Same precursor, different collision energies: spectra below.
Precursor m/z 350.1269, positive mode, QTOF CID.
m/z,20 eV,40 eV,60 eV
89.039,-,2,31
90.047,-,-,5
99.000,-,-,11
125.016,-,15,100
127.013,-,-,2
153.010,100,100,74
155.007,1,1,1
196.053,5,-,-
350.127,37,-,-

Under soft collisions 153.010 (C8H6ClO+) leads; under hard collisions 125.016 (C7H6Cl+) leads.
ADDUCT	[M+H]+
FRAGMENTS	153.010 C8H6ClO+; 125.016 C7H6Cl+; 89.039 C7H5+
FORMULA	C17H20ClN3O3
SMILES	Cc1ccc(C(=O)N2CCOC(c3nnc(C(C)C)o3)C2)c(Cl)c1
NAME	4-(2-chloro-4-methylbenzoyl)-2-[5-(propan-2-yl)-1,3,4-oxadiazol-2-yl]morpholine
